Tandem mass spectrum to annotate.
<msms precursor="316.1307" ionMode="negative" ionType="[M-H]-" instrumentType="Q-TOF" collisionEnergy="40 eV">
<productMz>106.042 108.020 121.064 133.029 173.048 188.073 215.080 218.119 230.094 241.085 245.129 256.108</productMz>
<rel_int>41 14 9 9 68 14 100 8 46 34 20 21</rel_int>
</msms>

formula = C16H19N3O4
smiles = COc1cc(C(=O)Nc2cnn(C(C)(C)C(=O)O)c2)ccc1C
name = 2-[4-(3-methoxy-4-methylbenzamido)-1H-pyrazol-1-yl]-2-methylpropanoic acid
